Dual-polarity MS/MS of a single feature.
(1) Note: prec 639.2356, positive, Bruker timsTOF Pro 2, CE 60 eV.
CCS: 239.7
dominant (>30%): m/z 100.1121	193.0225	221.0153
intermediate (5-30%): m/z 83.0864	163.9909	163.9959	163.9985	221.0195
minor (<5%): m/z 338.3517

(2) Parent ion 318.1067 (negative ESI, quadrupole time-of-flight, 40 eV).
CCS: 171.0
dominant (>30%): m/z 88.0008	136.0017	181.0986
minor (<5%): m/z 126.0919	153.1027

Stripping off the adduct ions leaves 319.1142 from 639.2356 as [2M+H]+; 319.1140 from 318.1067 as [M-H]-.
Question: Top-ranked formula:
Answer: C13H16F3N3O3
Question: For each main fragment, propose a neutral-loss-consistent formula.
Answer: from the [M-H]- precursor, 181.0986 C9H13N2O2-, 153.1027 C8H13N2O-, 136.0017 C4HF3NO-, 88.0008 C3F2N-
Question: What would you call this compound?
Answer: N-cyclohexyl-2-{[5-(trifluoromethyl)-1,3-oxazol-4-yl]formamido}acetamide
Question: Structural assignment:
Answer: O=C(CNC(=O)c1ncoc1C(F)(F)F)NC1CCCCC1
